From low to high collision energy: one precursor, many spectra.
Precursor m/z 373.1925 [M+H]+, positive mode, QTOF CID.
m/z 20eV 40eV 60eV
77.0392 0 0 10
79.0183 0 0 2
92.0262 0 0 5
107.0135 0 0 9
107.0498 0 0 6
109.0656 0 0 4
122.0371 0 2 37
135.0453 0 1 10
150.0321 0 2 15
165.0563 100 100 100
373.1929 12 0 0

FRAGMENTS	165.0563 C9H9O3+
FORMULA	C21H25FN2O3
SMILES	COc1ccc(C(=O)N2CCC(NCc3cccc(F)c3)CC2)c(OC)c1
